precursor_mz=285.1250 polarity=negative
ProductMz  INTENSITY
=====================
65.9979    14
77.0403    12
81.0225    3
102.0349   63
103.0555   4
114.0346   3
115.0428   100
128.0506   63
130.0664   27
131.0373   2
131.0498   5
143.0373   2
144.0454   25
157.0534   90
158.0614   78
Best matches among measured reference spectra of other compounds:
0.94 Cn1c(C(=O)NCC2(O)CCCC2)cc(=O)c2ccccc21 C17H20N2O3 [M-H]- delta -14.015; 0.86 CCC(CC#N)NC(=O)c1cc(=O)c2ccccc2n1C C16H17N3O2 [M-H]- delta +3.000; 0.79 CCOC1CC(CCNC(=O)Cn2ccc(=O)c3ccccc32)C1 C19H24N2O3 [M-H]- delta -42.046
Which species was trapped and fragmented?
[M-H]-
Formula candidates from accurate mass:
C16H18N2O3 (+1.9 ppm), C11H19ClN6O (+4.9 ppm), C16H18F4 (-7.6 ppm); 31 CHNOPSFCl formulas within 10 ppm
Which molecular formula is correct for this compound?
C16H18N2O3
Top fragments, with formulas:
158.0614 C10H8NO-, 157.0534 C10H7NO-, 115.0428 C8H5N-
Detected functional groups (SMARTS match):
amide, benzene ring, pyridine
2D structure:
O1CCCC1CNC(=O)c1cc(=O)c2ccccc2n1C
MS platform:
Bruker timsTOF Pro 2
Collision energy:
60 eV
CCS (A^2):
171.3
